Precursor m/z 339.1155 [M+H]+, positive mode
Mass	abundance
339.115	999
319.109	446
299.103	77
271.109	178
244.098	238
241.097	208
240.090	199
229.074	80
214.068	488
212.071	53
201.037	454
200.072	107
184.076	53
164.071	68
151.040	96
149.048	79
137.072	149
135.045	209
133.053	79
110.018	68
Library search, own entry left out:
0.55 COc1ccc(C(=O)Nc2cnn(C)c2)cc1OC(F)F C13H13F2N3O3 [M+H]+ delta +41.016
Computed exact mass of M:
338.1078
Formula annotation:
C16H16F2N2O4
Molecular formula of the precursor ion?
C16H17F2N2O4+
Annotated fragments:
319.109 C16H16FN2O4+; 214.068 C10H10F2NO2+; 201.037 C9H7F2O3+
Which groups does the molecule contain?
amide; methoxy; benzene ring; pyridine
Annotated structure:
COc1ccc(N(C)C(=O)c2ccc(OC)c(OC(F)F)c2)cn1
MS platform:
Bruker timsTOF Pro 2
Collision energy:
20/40/60 eV combined
Collision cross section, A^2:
176.9
